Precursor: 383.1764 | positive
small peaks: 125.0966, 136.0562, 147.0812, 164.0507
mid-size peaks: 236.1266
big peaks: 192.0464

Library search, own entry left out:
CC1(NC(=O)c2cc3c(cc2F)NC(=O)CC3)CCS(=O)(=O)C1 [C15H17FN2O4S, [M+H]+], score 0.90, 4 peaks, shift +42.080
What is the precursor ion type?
[M+H]+
Formula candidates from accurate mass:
C22H23FN2O3 (-0.4 ppm), C14H27FN4O5S (+1.3 ppm), C19H24F2N2O4 (-3.4 ppm), C9H25F3N8O3S (-8.2 ppm), C21H18N8 (+9.6 ppm); 88 CHNOPSFCl formulas within 10 ppm
Candidate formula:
C22H23FN2O3
Putative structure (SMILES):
CCOc1ccc(C2CCCN2C(=O)c2cc3c(cc2F)NC(=O)CC3)cc1
MS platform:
Bruker timsTOF Pro 2
Collision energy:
40 eV
CCS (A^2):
186.5
